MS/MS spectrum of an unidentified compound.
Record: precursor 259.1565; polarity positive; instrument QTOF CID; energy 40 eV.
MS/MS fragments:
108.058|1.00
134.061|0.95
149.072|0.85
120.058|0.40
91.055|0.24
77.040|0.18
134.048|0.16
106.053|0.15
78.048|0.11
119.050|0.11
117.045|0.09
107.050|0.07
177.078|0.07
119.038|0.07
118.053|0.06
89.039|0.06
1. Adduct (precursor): [M+H]+
2. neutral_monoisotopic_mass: 258.1481
3. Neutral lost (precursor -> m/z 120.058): C8H13NO
4. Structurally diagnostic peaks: 77.040 = phenyl
5. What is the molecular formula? C14H18N4O
6. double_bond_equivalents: 8
7. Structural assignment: c1(-c2cccc(OC)c2)nnn(CC2CCCC2)n1
